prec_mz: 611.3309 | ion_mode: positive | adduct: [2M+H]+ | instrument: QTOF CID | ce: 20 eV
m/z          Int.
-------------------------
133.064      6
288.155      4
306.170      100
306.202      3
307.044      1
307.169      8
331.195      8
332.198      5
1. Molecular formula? C17H23NO4
2. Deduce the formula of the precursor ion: C34H47N2O8+
3. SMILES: Cc1ccc(C)c(C(=O)NCC(C(=O)O)C2CCOCC2)c1
